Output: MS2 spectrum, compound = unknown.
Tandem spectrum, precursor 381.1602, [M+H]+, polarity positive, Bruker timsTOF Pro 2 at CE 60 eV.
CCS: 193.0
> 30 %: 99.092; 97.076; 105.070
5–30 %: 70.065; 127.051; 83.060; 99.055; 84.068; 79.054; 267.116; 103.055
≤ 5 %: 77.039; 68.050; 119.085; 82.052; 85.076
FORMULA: C17H24N4O4S
GROUPS: amide, tertiary amine, sulfonamide, urea, benzene ring, piperazine
SMILES: Cc1ccc(S(=O)(=O)N2CCN(CC(=O)N3CCNC3=O)CC2)c(C)c1
